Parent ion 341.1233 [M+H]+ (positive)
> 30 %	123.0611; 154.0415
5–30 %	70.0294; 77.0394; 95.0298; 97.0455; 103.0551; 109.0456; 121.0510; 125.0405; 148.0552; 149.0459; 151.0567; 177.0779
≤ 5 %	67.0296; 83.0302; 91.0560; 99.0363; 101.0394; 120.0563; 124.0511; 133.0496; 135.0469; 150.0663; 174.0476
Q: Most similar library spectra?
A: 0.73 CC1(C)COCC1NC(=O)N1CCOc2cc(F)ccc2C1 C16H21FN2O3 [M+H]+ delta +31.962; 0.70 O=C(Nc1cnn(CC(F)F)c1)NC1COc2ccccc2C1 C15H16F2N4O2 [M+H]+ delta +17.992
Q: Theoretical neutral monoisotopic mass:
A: 340.1147
Q: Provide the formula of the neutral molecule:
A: C15H15F3N4O2
Q: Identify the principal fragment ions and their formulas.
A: 174.0476 C6H6F2N3O+; 154.0415 C6H5FN3O+; 149.0459 C6H5N4O+; 148.0552 C9H7FN+; 124.0511 C5H6N3O+; 121.0510 C5H5N4+; 70.0294 C3H4NO+; 67.0296 C3H3N2+
Q: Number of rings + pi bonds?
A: 9
Q: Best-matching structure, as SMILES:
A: Cn1ncc(NC(=O)N2CCOc3cccc(F)c3C2)c1C(F)F
Q: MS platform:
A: Bruker timsTOF Pro 2
Q: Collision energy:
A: 60 eV
